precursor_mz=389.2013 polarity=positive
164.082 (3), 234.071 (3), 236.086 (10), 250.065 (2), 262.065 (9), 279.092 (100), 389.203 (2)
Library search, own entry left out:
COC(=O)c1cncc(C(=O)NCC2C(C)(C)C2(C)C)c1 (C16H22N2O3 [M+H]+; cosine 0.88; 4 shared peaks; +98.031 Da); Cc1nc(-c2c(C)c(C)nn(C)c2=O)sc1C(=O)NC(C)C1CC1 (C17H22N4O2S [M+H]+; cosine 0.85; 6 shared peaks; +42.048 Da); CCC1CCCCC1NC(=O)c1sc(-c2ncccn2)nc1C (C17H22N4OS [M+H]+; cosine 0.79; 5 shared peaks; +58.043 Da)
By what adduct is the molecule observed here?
[M+H]+
State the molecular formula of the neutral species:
C20H28N4O2S
Top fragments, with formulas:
236.086 C11H14N3OS+
Resolved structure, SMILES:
Cc1nc(-c2c(C)c(C)nn(C)c2=O)sc1C(=O)NC1(C)CCCCCC1
Instrument:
Bruker timsTOF Pro 2
CE:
40 eV
Collision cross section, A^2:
199.4
